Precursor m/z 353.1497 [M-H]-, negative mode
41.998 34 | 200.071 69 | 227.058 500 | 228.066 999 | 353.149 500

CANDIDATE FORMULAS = C12H23F5N2O4 (-2.3 ppm), C20H22N2O4 (-2.8 ppm), C11H24FN6O4P (-3.1 ppm), C13H27N2O7P (+3.9 ppm), C18H21F3N2O2 (+4.1 ppm); 31 CHNOPSFCl formulas within 5 ppm
FORMULA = C20H22N2O4
DIAGNOSTIC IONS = 41.998 = cyanate
GROUPS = amide; phenol; carbamate; benzene ring
SMILES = NC(=O)c1cccc(-c2cc(OC(=O)NC3CCCCC3)ccc2O)c1
INSTRUMENT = Orbitrap ID-X
COLLISION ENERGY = 30% (normalized)
